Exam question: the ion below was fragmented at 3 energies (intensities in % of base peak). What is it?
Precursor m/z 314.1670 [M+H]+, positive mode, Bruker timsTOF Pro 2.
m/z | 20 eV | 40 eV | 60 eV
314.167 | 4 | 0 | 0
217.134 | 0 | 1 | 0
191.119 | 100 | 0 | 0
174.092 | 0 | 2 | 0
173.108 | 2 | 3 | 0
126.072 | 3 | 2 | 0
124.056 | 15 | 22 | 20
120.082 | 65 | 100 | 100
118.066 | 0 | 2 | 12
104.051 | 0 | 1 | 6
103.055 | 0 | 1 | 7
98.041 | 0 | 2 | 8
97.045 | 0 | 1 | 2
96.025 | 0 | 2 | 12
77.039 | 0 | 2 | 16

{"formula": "C18H20FN3O", "smiles": "CC(NC1CC(C)N(c2ccccc2)C1=O)c1cncc(F)c1"}
